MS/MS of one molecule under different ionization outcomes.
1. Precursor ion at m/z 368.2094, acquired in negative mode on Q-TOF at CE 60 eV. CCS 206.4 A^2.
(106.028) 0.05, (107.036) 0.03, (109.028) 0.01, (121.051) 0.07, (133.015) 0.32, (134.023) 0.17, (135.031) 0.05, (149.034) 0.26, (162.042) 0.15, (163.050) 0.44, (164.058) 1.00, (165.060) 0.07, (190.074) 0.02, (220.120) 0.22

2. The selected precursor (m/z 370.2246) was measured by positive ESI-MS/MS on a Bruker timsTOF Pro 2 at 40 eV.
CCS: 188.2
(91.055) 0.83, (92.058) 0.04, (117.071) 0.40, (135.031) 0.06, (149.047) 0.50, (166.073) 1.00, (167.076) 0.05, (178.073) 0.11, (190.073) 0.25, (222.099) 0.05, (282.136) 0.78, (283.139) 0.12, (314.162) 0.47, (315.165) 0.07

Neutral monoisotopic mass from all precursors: 369.2167 from 368.2094 as [M-H]-; 369.2173 from 370.2246 as [M+H]+.
{"formula": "C20H27N5O2", "fragments": "from the [M-H]- precursor, 220.120 C10H14N5O-; 164.058 C6H6N5O-; 162.042 C6H4N5O-; 135.031 C5H3N4O-; 133.015 C5HN4O-", "smiles": "COCC(Cc1ccccc1)N(C)c1nc2c(cnn2C(C)(C)C)c(=O)[nH]1", "name": "1-tert-butyl-6-[(1-methoxy-3-phenylpropan-2-yl)(methyl)amino]-1H,4H,5H-pyrazolo[3,4-d]pyrimidin-4-one"}
